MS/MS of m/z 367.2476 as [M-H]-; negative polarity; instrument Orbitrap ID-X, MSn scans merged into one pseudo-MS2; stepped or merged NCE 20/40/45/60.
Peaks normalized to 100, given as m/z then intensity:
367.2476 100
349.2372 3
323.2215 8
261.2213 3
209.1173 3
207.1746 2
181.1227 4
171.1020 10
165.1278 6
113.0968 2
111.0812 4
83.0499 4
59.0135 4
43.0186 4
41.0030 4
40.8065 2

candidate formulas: C16H37ClN4O3 (-1.5 ppm), C17H32N6O3 (+3.5 ppm), C21H36O5 (-3.8 ppm), C17H32F4N4 (-3.9 ppm); 12 CHNOPSFCl formulas within 5 ppm
formula: C21H36O5
smiles: C(CCC)CC(C)(O)C=CC1C(O)CC(O)C1CC=CCCCC(=O)O
name: Carboprost
